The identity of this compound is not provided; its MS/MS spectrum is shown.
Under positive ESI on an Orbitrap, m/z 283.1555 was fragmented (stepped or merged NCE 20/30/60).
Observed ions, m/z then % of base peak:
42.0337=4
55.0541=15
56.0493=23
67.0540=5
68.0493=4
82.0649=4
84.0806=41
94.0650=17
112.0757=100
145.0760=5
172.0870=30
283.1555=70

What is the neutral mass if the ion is [M+H]+? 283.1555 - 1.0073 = 282.1482 Da.
For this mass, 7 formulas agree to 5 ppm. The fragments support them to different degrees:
C8H20ClFN8 -0.4 ppm, 41%
C16H18N4O +0.6 ppm, 100%
C16H26S2 +2.2 ppm, 8%
C8H22N6O3S +2.9 ppm, 91%
C13H19FN4O2 -3.5 ppm, 88%
Fragments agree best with C16H18N4O, which has 10 rings plus double bonds and a +0.6 ppm error.
Product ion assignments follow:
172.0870 C10H10N3+, loss of C6H9NO
112.0757 C6H10NO+, loss of C10H9N3
94.0650 C6H8N+, loss of C10H11N3O
84.0806 C5H10N+, loss of C11H9N3O; tetrahydropyridinium (piperidine type)
56.0493 C3H6N+, loss of C13H13N3O
We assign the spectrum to N-(2-phenylpyrimidin-5-yl)piperidine-4-carboxamide, formula C16H18N4O, SMILES O=C(Nc1cnc(-c2ccccc2)nc1)C1CCNCC1.
